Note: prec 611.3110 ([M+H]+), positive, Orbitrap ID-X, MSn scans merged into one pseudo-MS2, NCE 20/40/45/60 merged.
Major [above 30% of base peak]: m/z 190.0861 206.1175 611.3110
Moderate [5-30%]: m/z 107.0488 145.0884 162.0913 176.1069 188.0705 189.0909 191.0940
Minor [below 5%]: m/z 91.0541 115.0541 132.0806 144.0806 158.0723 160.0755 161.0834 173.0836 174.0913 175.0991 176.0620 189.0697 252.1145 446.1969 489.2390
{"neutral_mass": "610.3043", "formula": "C37H42N2O6", "rdbe": "18", "class": "Isoquinolines and derivatives / Benzylisoquinolines", "smiles": "COc1cc2c(cc1OC)C(Cc1ccc(O)c(Oc3cc4c(cc3OC)CCN(C)C4Cc3ccc(O)cc3)c1)N(C)CC2", "name": "Liensinine"}
